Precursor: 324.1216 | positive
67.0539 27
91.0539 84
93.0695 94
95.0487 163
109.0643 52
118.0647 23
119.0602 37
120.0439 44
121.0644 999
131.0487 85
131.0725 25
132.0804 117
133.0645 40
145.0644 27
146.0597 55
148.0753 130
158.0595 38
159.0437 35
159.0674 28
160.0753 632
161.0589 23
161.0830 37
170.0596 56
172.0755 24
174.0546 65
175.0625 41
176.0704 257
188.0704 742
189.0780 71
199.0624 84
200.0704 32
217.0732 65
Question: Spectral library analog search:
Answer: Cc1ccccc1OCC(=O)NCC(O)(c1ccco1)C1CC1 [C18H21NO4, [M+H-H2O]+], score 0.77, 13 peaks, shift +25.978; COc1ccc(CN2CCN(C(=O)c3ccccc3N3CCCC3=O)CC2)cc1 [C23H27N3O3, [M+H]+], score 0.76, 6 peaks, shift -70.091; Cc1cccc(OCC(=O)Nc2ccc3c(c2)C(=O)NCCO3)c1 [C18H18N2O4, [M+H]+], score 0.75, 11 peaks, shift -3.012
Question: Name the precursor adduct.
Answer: [M+H-H2O]+
Question: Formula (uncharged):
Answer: C19H19NO5
Question: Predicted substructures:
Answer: amide; alcohol; benzene ring; furan
Question: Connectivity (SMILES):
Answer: Cc1ccccc1OCC(=O)NCC(O)(c1ccoc1)c1ccco1
Question: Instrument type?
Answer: Orbitrap ID-X
Question: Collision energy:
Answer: NCE 30%
